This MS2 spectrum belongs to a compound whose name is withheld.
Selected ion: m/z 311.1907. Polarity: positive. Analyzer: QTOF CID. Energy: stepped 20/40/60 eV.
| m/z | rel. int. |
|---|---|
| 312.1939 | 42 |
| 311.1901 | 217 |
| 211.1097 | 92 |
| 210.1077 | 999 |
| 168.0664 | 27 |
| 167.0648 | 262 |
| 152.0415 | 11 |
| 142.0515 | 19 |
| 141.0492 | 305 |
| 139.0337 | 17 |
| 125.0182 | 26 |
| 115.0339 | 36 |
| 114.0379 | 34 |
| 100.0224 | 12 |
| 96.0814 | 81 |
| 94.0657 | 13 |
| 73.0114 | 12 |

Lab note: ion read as [M+H]+, so M = 311.1907 - 1.0073 = 310.1834 Da.
20 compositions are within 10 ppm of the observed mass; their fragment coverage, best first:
C15H26N4OS +2.2 ppm, 91%
C13H28FN2O3P +4.1 ppm, 87%
C12H24F2N4O3 +5.7 ppm, 87%
C15H26N4OS explains the most fragment signal, so it is taken as the formula (+2.2 ppm, 5 rings plus double bonds).
Annotated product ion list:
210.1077 C10H16N3S+, loss of C5H11NO
167.0648 C8H11N2S+, loss of C7H16N2O
141.0492 C6H9N2S+, loss of C9H18N2O
115.0339 C4H7N2S+, loss of C11H20N2O
96.0814 C6H10N+, loss of C9H17N3OS
Bond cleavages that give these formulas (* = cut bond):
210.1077 *C(C)N1CCN(c2nc(C)cs2)CC1
167.0648 *CCN(CC*)c1nc(C)cs1
115.0339 *N(*)c1nc(C)cs1
The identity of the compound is C(C)N(CC)C(=O)C(C)N1CCN(c2nc(C)cs2)CC1, formula C15H26N4OS.
